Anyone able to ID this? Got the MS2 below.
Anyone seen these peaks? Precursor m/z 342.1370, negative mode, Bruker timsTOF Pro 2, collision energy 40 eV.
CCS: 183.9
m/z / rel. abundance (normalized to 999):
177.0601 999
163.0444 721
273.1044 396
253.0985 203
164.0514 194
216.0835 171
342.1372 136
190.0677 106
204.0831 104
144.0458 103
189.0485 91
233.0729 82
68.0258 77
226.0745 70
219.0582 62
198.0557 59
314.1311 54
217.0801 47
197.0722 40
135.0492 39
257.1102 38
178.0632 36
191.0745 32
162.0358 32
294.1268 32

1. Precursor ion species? [M-H]-
2. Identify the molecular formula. C17H18FN5O2
3. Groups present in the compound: amide; lactam; benzene ring; pyrrolidine; aryl fluoride
4. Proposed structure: O=C1CCc2cc(C(=O)N3CCCC3Cn3ccnn3)c(F)cc2N1
